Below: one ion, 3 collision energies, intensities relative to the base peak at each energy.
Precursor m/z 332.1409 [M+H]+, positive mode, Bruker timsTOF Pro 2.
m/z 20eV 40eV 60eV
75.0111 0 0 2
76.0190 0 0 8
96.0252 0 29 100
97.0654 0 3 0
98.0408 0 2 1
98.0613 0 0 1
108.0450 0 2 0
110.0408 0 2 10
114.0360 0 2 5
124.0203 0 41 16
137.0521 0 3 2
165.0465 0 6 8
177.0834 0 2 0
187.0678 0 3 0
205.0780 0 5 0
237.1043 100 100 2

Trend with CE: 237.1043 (C12H14FN2O2+) dominant early, 96.0252 (C5H3FN+) dominant late.
Main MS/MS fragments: 237.1043 C12H14FN2O2+; 124.0203 C6H3FNO+; 96.0252 C5H3FN+
Q: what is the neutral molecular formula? C17H18FN3O3
Please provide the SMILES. COC1CC(COc2cccnc2)N(C(=O)c2ncccc2F)C1
